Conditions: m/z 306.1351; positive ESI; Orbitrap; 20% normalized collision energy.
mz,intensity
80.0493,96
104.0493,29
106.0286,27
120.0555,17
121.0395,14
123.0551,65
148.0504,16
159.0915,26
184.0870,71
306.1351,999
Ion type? [M+H]+. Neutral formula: C17H15N5O. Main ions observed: 184.0870 C11H10N3+, 123.0551 C6H7N2O+, 80.0493 C5H6N+. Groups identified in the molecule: amide; benzene ring; pyridine; pyrazole. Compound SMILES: n1ccc(C(=O)NN=Cc2nn(-c3ccccc3)cc2C)cc1.
